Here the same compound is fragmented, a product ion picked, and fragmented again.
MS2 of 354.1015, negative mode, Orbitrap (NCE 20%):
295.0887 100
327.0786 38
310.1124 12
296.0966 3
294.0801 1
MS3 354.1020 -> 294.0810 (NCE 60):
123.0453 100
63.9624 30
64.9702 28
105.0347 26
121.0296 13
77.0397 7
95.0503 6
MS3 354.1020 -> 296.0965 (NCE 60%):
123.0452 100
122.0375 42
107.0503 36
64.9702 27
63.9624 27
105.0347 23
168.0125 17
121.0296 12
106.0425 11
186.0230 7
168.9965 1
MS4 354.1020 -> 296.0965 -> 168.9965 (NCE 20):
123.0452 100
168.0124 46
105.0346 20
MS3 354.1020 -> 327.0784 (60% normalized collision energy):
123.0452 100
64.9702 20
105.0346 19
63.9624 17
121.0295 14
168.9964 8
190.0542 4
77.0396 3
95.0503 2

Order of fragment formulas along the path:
C16H20NO6S- -(C2H4O2)-> C14H16NO4S-
C16H20NO6S- -(C2H2O2)-> C14H18NO4S- -(C7H13NO)-> C7H5O3S-
C16H20NO6S- -(C2H3)-> C14H17NO6S-
Which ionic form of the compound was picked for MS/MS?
[M-H]-
Proposed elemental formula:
C16H21NO6S
Structural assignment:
COc1ccc(CC(=O)O)cc1S(=O)(=O)N1CCC2(CCO2)CC1
